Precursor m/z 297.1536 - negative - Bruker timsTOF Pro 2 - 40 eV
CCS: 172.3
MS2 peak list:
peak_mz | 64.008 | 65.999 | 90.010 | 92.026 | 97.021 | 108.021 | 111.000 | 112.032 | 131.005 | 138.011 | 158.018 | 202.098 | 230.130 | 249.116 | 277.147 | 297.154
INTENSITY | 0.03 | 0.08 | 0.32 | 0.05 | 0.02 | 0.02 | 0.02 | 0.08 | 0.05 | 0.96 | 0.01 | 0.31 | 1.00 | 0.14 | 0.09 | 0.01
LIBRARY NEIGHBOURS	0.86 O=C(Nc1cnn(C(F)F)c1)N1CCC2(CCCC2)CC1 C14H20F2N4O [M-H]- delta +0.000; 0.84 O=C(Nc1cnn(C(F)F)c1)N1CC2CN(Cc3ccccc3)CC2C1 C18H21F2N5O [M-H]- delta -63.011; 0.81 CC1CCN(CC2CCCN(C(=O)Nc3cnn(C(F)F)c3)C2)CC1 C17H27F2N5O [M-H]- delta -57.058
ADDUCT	[M-H]-
NEUTRAL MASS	298.1605
FORMULA	C14H20F2N4O
SMILES	CC1CCN(C(=O)Nc2cnn(C(F)F)c2)CC12CCC2
